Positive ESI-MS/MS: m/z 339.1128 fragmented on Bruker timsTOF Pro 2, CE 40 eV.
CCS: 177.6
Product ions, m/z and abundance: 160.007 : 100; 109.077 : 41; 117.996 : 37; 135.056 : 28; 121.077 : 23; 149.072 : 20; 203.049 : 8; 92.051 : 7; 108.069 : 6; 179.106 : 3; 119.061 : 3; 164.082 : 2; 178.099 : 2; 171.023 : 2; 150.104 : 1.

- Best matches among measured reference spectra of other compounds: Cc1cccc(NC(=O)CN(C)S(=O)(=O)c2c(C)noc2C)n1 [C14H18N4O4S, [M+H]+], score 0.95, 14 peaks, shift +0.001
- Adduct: [M+H]+
- Formula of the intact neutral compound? C14H18N4O4S
- Interpreted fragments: 160.007 C5H6NO3S+; 135.056 C7H7N2O+; 121.077 C7H9N2+; 117.996 C3H4NO2S+; 109.077 C6H9N2+
- Loss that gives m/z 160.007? C9H13N3O
- Deduced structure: Cc1ccc(NC(=O)CN(C)S(=O)(=O)c2c(C)noc2C)nc1
- Compound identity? 2-(N-methyl-3,5-dimethyl-1,2-oxazole-4-sulfonamido)-N-(5-methylpyridin-2-yl)acetamide
